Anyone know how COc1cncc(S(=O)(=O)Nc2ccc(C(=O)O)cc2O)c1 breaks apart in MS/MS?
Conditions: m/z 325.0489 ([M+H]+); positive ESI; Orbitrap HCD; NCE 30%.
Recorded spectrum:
109.052,25
135.031,5
141.042,4
152.034,6
153.042,13
174.022,100
307.039,4
325.049,5
